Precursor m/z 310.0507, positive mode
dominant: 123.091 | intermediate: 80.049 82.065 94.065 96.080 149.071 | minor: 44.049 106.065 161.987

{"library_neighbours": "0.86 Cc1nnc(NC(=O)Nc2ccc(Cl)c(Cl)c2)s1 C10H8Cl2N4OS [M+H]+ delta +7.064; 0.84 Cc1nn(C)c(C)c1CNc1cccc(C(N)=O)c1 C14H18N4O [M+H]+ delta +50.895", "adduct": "[M+H-H2O]+", "formula": "C14H15Cl2N3O2", "precursor_ion": "C14H14Cl2N3O+", "fragments": "149.071 C8H9N2O+; 123.091 C7H11N2+; 96.080 C6H10N+; 94.065 C6H8N+; 82.065 C5H8N+; 80.049 C5H6N+; 44.049 C2H6N+", "groups": "alcohol; urea; benzene ring; aryl chloride", "smiles": "Cn1cccc1C(O)CNC(=O)Nc1ccc(Cl)c(Cl)c1", "instrument": "Orbitrap ID-X", "collision_energy": "NCE 30%"}
